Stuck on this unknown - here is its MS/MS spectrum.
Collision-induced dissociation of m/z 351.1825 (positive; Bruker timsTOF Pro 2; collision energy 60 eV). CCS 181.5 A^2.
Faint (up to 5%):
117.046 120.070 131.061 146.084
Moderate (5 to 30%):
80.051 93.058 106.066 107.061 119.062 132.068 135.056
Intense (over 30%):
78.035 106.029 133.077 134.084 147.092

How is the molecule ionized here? [M+H]+
Chemical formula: C20H22N4O2
Suggested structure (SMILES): O=C(NCC(=O)N1CCN(CC2CC2)c2ccccc21)c1cccnc1
Compound: N-{2-[4-(cyclopropylmethyl)-1,2,3,4-tetrahydroquinoxalin-1-yl]-2-oxoethyl}pyridine-3-carboxamide
